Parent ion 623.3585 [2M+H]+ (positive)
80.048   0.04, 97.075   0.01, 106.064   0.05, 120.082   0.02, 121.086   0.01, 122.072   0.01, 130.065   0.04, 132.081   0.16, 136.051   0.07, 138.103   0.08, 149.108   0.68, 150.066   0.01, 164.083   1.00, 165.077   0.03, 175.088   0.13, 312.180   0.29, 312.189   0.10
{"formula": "C17H21N5O", "rdbe": "10", "smiles": "Cn1cc(NC(=O)N2CCCC2c2cccnc2)c(C2CC2)n1", "instrument": "Bruker timsTOF Pro 2", "collision_energy": "60 eV", "ccs": "238.7"}
